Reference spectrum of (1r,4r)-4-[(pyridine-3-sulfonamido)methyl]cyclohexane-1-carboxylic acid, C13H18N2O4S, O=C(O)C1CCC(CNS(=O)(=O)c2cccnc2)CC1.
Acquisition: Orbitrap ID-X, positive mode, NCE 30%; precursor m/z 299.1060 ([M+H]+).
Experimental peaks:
s above 30% of base peak: 95.085 [C7H11+],171.022 [C6H7N2O2S+] | m 5-30%: 78.034 [C5H4N+],141.996 [C5H4NO2S+],144.011 [C5H6NO2S+],156.102 [C8H14NO2+],159.022 [C5H7N2O2S+],253.101 [C12H17N2O2S+],299.106 [C13H19N2O4S+] | w below 5%: 67.054 [C5H7+],80.049 [C5H6N+],93.070 [C7H9+],96.044,139.075 [C8H11O2+]
